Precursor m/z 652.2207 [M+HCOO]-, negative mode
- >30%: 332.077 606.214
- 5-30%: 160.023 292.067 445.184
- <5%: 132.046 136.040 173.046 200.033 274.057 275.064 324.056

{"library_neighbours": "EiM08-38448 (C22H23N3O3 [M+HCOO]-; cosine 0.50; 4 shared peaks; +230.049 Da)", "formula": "C32H32F3N5O2S", "smiles": "CCN1CCN(Cc2ccc(NC(=O)c3ccc(C)c(NC(=O)c4cncc(-c5cccs5)c4)c3)cc2C(F)(F)F)CC1", "name": "ALW-II-41-27", "instrument": "Orbitrap ID-X", "collision_energy": "NCE 15/20/60 merged"}
